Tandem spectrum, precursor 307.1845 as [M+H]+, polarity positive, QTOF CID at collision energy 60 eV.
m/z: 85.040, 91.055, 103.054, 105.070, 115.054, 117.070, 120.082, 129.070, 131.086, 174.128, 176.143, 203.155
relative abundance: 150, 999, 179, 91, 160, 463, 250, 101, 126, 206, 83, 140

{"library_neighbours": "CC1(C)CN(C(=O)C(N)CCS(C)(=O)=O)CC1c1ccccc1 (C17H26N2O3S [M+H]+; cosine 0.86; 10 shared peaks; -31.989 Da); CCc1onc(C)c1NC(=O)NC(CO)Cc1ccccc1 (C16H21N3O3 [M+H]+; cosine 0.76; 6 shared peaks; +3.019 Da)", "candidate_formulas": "C17H26N2OS (+2.1 ppm), C12H21F3N6 (-2.5 ppm), C15H31O2PS (-3.3 ppm), C9H23ClN10 (-7.7 ppm), C18H27O2P (+7.7 ppm); 20 CHNOPSFCl formulas within 10 ppm", "formula": "C17H26N2OS", "fragments": "203.155 C13H19N2+; 174.128 C12H16N+; 120.082 C8H10N+; 117.070 C9H9+; 115.054 C9H7+; 103.054 C8H7+; 91.055 C7H7+; 85.040 C3H5N2O+", "smiles": "c1ccccc1C1CN(C(=O)C(N)CCSC)CC1(C)C", "name": "2-amino-1-(3,3-dimethyl-4-phenylpyrrolidin-1-yl)-4-(methylsulfanyl)butan-1-one"}
